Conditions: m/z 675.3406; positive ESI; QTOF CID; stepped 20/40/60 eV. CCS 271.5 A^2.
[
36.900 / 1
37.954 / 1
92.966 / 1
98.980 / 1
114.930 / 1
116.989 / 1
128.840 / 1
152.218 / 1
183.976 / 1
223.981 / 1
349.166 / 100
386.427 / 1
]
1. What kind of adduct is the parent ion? [2M+Na]+
2. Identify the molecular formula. C18H22N4O2
